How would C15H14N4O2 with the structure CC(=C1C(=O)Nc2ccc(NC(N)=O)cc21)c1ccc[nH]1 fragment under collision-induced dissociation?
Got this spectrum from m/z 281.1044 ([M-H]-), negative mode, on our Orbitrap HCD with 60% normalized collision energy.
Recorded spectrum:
mz,intensity,formula
41.998,838,CNO-
66.034,719,C4H4N-
90.034,35,C6H4N-
131.037,36,
147.056,999,C8H7N2O-
171.056,168,C10H7N2O-
196.088,63,C12H10N3-
